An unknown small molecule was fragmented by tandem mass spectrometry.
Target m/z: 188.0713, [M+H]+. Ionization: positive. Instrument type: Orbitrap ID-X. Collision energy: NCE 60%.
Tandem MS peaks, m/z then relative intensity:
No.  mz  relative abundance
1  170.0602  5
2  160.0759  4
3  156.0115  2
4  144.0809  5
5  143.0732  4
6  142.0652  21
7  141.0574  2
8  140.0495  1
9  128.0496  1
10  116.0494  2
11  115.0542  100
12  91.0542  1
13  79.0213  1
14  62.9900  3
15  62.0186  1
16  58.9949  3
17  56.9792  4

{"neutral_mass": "187.0633", "neutral_losses": "H2O (water) to 170.0602; CO (carbon monoxide) to 160.0759; CO2 (carbon dioxide) to 144.0809; CH2O2 (formic acid (or H2O + CO)) to 142.0652", "formula": "C11H9NO2", "groups": "carboxylic acid; benzene ring; pyridine", "smiles": "OC(=O)c1cnc2ccccc2c1C"}
